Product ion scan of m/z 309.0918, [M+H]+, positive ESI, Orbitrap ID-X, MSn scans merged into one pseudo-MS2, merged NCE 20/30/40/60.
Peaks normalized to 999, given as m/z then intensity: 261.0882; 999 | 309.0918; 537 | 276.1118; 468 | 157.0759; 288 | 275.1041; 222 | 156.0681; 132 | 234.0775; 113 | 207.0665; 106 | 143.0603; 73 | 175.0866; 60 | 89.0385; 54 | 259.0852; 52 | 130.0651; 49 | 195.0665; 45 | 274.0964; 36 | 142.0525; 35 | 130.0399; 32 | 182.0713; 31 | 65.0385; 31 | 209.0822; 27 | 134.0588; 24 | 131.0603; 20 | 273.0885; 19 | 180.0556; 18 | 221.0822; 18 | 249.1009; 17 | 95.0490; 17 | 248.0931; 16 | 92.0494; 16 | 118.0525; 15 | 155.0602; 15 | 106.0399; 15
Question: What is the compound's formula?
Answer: C15H12N6S
Question: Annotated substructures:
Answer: thioether; benzene ring; imidazole; pyrimidine
Question: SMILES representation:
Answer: Cc1nc2ccccc2nc1CSc1ncnc2nc[nH]c12
